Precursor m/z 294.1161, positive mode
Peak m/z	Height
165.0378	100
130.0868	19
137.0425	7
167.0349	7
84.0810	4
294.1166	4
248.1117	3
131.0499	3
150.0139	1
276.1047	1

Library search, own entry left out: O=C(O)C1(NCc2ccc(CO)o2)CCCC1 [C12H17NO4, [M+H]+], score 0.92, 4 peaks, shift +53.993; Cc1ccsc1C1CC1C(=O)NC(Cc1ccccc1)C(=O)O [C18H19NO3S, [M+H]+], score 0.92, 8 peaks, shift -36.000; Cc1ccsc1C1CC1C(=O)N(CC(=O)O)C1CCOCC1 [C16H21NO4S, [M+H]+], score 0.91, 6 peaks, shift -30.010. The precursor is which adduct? [M+H]+. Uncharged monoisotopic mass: 293.1086. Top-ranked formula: C15H19NO3S. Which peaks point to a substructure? 84.0810 = tetrahydropyridinium (piperidine type). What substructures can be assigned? carboxylic acid, amide, piperidine, thiophene. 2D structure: Cc1ccsc1C1CC1C(=O)N1CCCCC1C(=O)O. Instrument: Bruker timsTOF Pro 2. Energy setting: 20 eV. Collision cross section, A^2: 163.7.
